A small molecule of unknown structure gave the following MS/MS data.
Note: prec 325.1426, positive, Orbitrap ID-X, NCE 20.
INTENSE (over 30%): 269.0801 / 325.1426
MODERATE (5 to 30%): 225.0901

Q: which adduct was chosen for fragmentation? [M+H]+
Molecular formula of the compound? C15H21ClN4O2
Give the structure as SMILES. CC(C)(C)OC(=O)N1C2CCC1CN(c1ccnc(Cl)n1)C2
